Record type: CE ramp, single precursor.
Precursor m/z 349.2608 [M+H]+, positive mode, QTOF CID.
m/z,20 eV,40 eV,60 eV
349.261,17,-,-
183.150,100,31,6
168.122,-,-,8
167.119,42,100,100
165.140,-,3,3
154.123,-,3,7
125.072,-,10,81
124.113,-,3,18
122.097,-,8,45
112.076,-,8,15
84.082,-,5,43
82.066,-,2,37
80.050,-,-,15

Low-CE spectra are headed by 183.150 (C10H19N2O+); high-CE spectra are headed by 167.119 (C9H15N2O+).
1. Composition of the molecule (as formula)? C19H32N4O2
2. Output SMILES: O=C(NCC1CC1)C1CCCN(C(=O)NCC2CCN(C3CC3)C2)C1
3. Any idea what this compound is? N3-(cyclopropylmethyl)-N1-[(1-cyclopropylpyrrolidin-3-yl)methyl]piperidine-1,3-dicarboxamide
